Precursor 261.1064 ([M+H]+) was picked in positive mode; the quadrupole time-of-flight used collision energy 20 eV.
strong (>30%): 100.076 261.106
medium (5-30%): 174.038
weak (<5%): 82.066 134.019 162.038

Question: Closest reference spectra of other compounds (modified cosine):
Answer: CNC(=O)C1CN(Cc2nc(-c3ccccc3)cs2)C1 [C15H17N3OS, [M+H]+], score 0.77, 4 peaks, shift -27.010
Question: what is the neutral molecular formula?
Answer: C14H16N2OS
Question: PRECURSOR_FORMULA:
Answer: C14H17N2OS+
Question: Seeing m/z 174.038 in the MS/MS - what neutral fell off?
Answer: C4H9NO
Question: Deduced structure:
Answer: OC1CCN(Cc2nc(-c3ccccc3)cs2)C1
